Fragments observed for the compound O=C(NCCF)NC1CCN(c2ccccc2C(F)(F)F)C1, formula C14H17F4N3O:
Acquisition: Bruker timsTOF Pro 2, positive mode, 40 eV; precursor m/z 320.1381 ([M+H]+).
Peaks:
130.0659=10%
131.0616=24%
145.0269=6%
154.0471=15%
154.0661=17%
163.0677=6%
171.0929=22%
172.0384=29%
174.0722=16%
194.0788=35%
214.0847=100%
257.0905=5%
